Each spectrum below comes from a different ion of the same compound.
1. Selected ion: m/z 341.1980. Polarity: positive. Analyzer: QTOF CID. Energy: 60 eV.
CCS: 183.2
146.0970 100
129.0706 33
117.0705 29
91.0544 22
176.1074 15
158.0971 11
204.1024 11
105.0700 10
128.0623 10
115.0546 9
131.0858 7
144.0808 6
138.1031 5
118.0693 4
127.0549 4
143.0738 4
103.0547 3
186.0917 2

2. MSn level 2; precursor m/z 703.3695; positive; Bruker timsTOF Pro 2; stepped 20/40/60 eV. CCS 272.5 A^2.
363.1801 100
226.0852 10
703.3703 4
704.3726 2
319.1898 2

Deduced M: 340.1907 from 341.1980 as [M+H]+; 340.1901 from 703.3695 as [2M+Na]+.
Which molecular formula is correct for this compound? C19H24N4O2
Identify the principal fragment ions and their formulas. from the [2M+Na]+ precursor, 363.1801 C19H24N4NaO2+
Structure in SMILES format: O=C(O)C1(c2ccccc2)CCN(Cc2nnc3n2CCCCC3)C1
